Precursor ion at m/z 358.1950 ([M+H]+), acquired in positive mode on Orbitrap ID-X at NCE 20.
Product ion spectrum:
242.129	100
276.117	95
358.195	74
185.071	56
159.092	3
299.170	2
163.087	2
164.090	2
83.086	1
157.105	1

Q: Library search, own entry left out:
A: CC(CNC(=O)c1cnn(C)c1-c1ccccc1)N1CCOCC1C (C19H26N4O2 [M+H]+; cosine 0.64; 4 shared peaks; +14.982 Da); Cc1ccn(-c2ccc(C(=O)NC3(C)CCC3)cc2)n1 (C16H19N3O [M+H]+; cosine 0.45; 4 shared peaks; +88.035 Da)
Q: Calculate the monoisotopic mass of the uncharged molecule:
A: 357.1875
Q: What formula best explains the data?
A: C20H27N3OS
Q: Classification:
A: Azoles / Pyrazoles
Q: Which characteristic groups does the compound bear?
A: amide; thioether; benzene ring; pyrazole
Q: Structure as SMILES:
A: Cc1cc(C(=O)NCCCSC2CCCCC2)n(-c2ccccc2)n1
Q: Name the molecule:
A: N-[3-(CYCLOHEXYLSULFANYL)PROPYL]-3-METHYL-1-PHENYL-1H-PYRAZOLE-5-CARBOXAMIDE
